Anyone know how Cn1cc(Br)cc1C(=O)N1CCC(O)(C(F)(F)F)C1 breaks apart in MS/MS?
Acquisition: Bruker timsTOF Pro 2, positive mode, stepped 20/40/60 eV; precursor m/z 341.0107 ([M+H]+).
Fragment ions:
182.0428 : 100, 341.0112 : 67, 185.9557 : 37, 91.0361 : 13, 109.0269 : 10, 139.0380 : 5, 157.9602 : 5, 144.0267 : 5, 110.0221 : 4, 164.0334 : 3, 154.0110 : 3, 79.0424 : 2
Ion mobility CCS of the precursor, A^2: 163.3
